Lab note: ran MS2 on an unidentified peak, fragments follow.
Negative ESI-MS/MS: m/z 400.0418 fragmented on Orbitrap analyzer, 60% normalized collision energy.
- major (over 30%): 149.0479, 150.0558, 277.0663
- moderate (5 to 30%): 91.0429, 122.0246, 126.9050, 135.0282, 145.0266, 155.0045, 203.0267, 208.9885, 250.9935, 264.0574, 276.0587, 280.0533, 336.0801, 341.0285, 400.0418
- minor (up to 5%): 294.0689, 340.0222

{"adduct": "[M-H]-", "neutral_mass": "401.0489", "precursor_ion": "C20H15ClNO4S-", "fragments": "341.0285 C18H12ClNO2S-; 340.0222 C18H11ClNO2S-; 250.9935 C12H8ClO2S-; 155.0045 C6H5NO2S-; 150.0558 C8H8NO2-; 149.0479 C8H7NO2-; 91.0429 C6H5N-", "formula": "C20H16ClNO4S", "rdbe": "13", "groups": "ester, methoxy, aniline nitrogen, sulfonamide, benzene ring, aryl chloride", "smiles": "COC(=O)c1ccc(NS(=O)(=O)c2ccc(-c3ccc(Cl)cc3)cc2)cc1"}
